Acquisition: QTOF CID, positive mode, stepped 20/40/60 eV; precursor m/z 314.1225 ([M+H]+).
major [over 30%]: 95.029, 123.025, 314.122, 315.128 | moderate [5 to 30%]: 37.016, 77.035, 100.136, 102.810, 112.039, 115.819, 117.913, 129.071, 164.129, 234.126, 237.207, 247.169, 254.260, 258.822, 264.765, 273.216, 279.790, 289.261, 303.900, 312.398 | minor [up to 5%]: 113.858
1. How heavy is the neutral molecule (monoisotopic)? 313.1148
2. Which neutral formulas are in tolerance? C15H20FNO3S (+1.4 ppm), C10H21ClFN5OS (+4.1 ppm), C15H23NO2S2 (-5.7 ppm); 39 CHNOPSFCl formulas within 10 ppm
3. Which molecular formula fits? C15H20FNO3S
4. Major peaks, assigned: 123.025 C7H4FO+; 95.029 C6H4F+
5. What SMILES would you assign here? CN(C(=O)c1cccc(F)c1)C1CCCCC1S(C)(=O)=O
